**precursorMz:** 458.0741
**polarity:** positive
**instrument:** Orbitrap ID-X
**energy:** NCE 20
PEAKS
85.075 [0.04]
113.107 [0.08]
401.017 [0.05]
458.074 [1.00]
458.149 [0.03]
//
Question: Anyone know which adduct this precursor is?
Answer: [M+H]+
Question: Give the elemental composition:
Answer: C21H21BrClN5
Question: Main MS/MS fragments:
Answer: 401.017 C18H15BrClN4+, 113.107 C6H13N2+, 85.075 C4H9N2+
Question: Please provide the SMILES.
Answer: CC1CN(c2nc(-c3ccc(Cl)cc3)nnc2-c2ccc(Br)cc2)CC(C)N1
Question: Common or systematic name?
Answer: 6-(4-bromophenyl)-3-(4-chlorophenyl)-5-(3,5-dimethyl-1-piperazinyl)-1,2,4-triazine
